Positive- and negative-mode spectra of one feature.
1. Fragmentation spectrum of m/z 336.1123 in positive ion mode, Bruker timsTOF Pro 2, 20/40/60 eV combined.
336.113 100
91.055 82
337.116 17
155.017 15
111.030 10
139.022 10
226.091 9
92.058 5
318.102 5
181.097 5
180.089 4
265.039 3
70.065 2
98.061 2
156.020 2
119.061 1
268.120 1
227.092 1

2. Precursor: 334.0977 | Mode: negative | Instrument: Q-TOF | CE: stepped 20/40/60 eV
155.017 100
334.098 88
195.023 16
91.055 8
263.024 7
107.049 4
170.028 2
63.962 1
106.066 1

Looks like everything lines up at 335.1050 from 336.1123 as [M+H]+; 335.1050 from 334.0977 as [M-H]- neutral.
Elemental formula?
C14H17N5O3S
Assign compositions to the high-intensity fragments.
from the [M+H]+ precursor, 318.102 C14H16N5O2S+; 155.017 C7H7O2S+; 139.022 C7H7OS+; 111.030 C3H3N4O+; 91.055 C7H7+
Structure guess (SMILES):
Cc1cccc(S(=O)(=O)Nc2[nH]nnc2C(=O)N2CCCC2)c1
